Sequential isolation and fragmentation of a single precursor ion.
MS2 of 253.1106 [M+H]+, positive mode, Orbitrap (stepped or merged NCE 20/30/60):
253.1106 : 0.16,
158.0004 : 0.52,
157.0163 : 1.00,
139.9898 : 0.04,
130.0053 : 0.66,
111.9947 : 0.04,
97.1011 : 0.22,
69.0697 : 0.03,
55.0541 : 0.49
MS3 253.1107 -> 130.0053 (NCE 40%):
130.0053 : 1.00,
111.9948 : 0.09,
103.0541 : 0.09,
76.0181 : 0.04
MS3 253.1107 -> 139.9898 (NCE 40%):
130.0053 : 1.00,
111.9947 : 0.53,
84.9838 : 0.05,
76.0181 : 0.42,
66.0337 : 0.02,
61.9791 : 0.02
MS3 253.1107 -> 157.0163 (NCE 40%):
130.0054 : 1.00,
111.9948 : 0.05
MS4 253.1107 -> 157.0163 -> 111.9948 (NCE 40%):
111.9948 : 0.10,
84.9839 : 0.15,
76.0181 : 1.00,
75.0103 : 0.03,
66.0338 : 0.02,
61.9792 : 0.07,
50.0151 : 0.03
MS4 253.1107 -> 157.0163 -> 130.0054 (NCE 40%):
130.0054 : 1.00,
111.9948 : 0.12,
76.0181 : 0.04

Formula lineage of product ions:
C13H18ClN2O+ -(C7H15N)-> C6H3ClNO+
C13H18ClN2O+ -(C7H12)-> C6H6ClN2O+ -(CH3NO)-> C5H3ClN+
C13H18ClN2O+ -(C7H12)-> C6H6ClN2O+ -(CHN)-> C5H5ClNO+
Q: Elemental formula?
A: C13H17ClN2O
Q: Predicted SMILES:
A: CC(NC(=O)c1ncccc1Cl)C1CCCC1
